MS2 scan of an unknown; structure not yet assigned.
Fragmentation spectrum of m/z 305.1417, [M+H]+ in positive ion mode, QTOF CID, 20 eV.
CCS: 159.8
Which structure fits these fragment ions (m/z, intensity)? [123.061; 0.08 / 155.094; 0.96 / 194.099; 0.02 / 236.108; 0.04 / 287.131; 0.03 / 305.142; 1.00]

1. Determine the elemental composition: C15H17FN4O2
2. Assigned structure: O=C(CCc1ccccc1F)N1CCOC(c2nc[nH]n2)C1
3. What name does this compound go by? 3-(2-fluorophenyl)-1-[2-(1H-1,2,4-triazol-3-yl)morpholin-4-yl]propan-1-one
